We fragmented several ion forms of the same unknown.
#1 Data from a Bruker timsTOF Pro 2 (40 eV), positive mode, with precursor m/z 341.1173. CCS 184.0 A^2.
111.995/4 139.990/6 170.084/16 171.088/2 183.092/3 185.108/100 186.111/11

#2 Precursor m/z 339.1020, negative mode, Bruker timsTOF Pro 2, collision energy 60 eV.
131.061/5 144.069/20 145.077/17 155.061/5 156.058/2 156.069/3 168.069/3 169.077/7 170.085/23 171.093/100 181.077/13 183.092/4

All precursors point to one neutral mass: 340.1100 from 341.1173 as [M+H]+; 340.1093 from 339.1020 as [M-H]-.
{"formula": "C18H17ClN4O", "fragments": "from the [M+H]+ precursor, 185.108 C12H13N2+; 170.084 C11H10N2+; 139.990 C6H3ClNO+; 111.995 C5H3ClN+", "smiles": "Cc1ccc2[nH]c(C3CCCN3C(=O)c3ccc(Cl)cn3)nc2c1"}
